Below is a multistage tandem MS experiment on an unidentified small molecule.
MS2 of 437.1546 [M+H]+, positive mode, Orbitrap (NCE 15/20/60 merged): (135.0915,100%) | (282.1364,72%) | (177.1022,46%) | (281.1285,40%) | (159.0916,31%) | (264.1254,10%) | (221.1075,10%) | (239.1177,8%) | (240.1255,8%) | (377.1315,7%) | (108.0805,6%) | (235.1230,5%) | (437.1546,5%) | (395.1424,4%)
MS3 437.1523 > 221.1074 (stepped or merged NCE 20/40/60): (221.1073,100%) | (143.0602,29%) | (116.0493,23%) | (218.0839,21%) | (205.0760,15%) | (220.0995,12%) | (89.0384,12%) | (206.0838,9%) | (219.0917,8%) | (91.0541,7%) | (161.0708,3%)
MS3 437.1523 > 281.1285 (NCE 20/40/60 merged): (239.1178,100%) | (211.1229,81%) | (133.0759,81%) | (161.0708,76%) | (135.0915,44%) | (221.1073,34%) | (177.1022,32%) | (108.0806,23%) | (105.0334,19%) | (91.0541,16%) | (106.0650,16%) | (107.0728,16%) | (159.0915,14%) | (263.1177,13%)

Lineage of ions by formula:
C24H25N2O4S+ -(C9H12O4S)-> C15H13N2+
C24H25N2O4S+ -(C7H8O2S)-> C17H17N2O2+
Formula: C24H24N2O4S
Smiles: CC(=O)Nc1ccc(C)cc1N(CC(=O)c1ccccc1)S(=O)(=O)c1ccc(C)cc1
